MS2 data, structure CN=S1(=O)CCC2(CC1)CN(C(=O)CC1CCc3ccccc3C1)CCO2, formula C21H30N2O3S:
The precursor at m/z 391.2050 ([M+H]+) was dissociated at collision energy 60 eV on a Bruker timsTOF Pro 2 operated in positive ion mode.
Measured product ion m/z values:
mz,intensity,formula
91.0546,6,C7H7+
98.0603,4,C5H8NO+
108.0813,4,C7H10N+
112.0762,10,C6H10NO+
117.0702,5,C9H9+
126.0917,4,C7H12NO+
127.0547,7,C10H7+
128.0626,19,C10H8+
129.0703,100,C10H9+
131.0857,6,C10H11+
145.1018,5,C11H13+
